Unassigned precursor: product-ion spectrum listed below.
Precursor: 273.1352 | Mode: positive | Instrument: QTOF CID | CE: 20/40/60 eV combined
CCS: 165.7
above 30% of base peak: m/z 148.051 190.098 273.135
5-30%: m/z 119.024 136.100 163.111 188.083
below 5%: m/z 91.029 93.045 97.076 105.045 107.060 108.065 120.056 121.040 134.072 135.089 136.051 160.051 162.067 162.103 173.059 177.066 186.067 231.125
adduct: [M+H]+
fragments: 190.098 C10H12N3O+; 188.083 C10H10N3O+; 148.051 C7H6N3O+
formula: C14H16N4O2
rdbe: 9
groups: amide, aniline nitrogen, pyridine, pyrrolidine
smiles: Cc1cc(C(=O)Nc2ccc(N3CCCC3)nc2)no1
name: 5-methyl-N-[6-(pyrrolidin-1-yl)pyridin-3-yl]-1,2-oxazole-3-carboxamide
